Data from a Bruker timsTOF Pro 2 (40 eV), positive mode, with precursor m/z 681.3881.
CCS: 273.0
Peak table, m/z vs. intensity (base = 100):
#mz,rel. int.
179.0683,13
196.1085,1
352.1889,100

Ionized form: [2M+Na]+. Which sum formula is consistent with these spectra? C20H27NO3. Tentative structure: CC(C)CC(CC(=O)O)C(=O)N1CC2CC(c3ccccc3)C2C1.
